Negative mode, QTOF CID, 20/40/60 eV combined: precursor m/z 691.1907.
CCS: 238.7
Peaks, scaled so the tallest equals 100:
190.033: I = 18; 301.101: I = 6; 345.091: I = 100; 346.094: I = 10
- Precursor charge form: [2M-H]-
- What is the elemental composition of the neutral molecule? C17H18N2O4S
- Interpreted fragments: 345.091 C17H17N2O4S-; 190.033 C10H8NOS-
- Moieties: carboxylic acid, amide, methoxy, benzene ring, pyrrolidine, thiazole
- Identity: 1-[2-(2-methoxyphenyl)-1,3-thiazole-4-carbonyl]-3-methylpyrrolidine-3-carboxylic acid
- SMILES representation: COc1ccccc1-c1nc(C(=O)N2CCC(C)(C(=O)O)C2)cs1
